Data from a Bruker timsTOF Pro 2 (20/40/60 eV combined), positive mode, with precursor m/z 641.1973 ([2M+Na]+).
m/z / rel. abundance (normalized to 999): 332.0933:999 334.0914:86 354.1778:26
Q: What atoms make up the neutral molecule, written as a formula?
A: C15H19NO4S
Q: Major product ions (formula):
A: 332.0933 C15H19NNaO4S+
Q: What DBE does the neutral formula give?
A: 7
